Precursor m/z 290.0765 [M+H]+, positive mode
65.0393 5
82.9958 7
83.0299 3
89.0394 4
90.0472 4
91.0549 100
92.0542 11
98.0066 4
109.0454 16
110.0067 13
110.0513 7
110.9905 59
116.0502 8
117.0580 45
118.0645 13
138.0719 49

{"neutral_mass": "289.0685", "formula": "C14H12FN3OS", "fragments": "138.0719 C8H9FN+, 109.0454 C7H6F+", "diagnostic_ions": "109.0454 = fluorobenzyl", "name": "2-fluoro-6-methyl-N-{[5-(thiophen-2-yl)-1,3,4-oxadiazol-2-yl]methyl}aniline", "smiles": "Cc1cccc(F)c1NCc1nnc(-c2cccs2)o1", "instrument": "Bruker timsTOF Pro 2", "collision_energy": "60 eV", "ccs": "166.8"}
